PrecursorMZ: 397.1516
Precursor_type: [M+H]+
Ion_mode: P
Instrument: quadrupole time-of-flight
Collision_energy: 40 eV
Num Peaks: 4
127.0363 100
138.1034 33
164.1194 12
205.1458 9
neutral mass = 396.1432
precursor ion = C18H23F2N4O2S+
fragments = 127.0363 C7H5F2+
formula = C18H22F2N4O2S
rdbe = 9
smiles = CC(C)c1ccnc(N2CCN(S(=O)(=O)Cc3c(F)cccc3F)CC2)n1
